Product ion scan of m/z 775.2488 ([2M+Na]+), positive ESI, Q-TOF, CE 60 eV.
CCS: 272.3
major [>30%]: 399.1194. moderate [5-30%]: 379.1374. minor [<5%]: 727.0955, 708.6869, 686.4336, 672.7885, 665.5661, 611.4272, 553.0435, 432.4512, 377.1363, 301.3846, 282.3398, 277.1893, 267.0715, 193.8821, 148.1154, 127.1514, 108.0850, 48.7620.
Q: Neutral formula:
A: C18H21ClN4O3
Q: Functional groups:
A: amide, lactam, benzene ring, pyrazole, aryl chloride
Q: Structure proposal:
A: Cc1cc(N2CCC(NC(=O)COc3ccc(Cl)c(C)c3)C2=O)n(C)n1
